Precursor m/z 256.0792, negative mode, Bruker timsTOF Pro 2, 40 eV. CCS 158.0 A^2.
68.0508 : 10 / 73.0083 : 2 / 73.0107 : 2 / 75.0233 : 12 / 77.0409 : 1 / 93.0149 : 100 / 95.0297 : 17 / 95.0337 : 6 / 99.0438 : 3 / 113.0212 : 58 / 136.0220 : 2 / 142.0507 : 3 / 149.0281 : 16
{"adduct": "[M-H]-", "neutral_mass": "257.0863", "formula": "C12H13F2NO3", "rdbe": "6", "smiles": "CC(C)C(NC(=O)c1c(F)cccc1F)C(=O)O"}
